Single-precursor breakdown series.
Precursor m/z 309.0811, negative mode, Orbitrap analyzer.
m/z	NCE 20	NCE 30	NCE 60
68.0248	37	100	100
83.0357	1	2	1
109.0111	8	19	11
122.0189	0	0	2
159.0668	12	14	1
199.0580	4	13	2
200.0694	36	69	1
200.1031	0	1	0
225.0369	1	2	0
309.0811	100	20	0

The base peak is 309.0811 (C16H13N4OS-) when the collision energy is low and 68.0248 (C2H2N3-) when it is high.
- Adduct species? [M-H]-
- Peak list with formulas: 200.0694 C10H8N4O-, 199.0580 C13H11S-, 109.0111 C6H5S-, 68.0248 C2H2N3-
- What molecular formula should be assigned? C16H14N4OS
- What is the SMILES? O=C(Nn1cnnc1)C(Sc1ccccc1)c1ccccc1
- Which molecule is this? 2-phenyl-2-(phenylsulfanyl)-N-(4H-1,2,4-triazol-4-yl)acetamide
